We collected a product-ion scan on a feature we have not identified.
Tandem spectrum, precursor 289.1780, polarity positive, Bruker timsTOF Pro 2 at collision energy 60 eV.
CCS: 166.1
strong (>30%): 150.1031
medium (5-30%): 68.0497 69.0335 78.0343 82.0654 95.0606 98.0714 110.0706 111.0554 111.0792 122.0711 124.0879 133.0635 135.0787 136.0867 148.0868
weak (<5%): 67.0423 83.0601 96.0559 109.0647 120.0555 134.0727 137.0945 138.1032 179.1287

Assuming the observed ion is [M+H]+, M is 289.1780 - 1.0073 = 288.1707 Da.
15 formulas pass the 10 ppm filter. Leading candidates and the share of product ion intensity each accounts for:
C11H21FN6O2 -1.0 ppm, 95%
C12H25N4O2P -2.7 ppm, 95%
C14H20N6O +3.0 ppm, 100%
C13H24N2O5 +7.6 ppm, 83%
C11H24N6OS -8.7 ppm, 92%
Fragment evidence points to C14H20N6O; deviation +3.0 ppm, 8 rings plus double bonds.
Annotated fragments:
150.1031 C8H12N3+, loss of C6H9N3O
148.0868 C8H10N3+, loss of C6H11N3O
124.0879 C6H10N3+, loss of C8H11N3O
111.0554 C5H7N2O+, loss of C9H14N4
95.0606 C5H7N2+, loss of C9H14N4O
82.0654 C5H8N+, loss of C9H13N5O
68.0497 C4H6N+, loss of C10H15N5O
Substructure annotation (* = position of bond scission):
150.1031 *C1CCc2nc(CC)nn2C1
148.0868 *C1CCc2nc(CC)nn2C1
111.0554 *c1nnc(C2CC2)o1
Identified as N-[(5-cyclopropyl-1,3,4-oxadiazol-2-yl)methyl]-2-ethyl-5H,6H,7H,8H-[1,2,4]triazolo[1,5-a]pyridin-6-amine (C14H20N6O); SMILES: CCc1nc2n(n1)CC(NCc1nnc(C3CC3)o1)CC2
